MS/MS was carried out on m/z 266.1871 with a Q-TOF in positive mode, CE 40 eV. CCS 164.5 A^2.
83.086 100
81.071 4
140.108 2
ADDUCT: [M+H]+
NEUTRAL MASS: 265.1790
FORMULA: C14H23N3O2
FRAGMENTS: 83.086 C6H11+; 81.071 C6H9+
SMILES: CCc1onc(C)c1NC(=O)N(C)CC1CCCC1
NAME: 1-(cyclopentylmethyl)-3-(5-ethyl-3-methyl-1,2-oxazol-4-yl)-1-methylurea
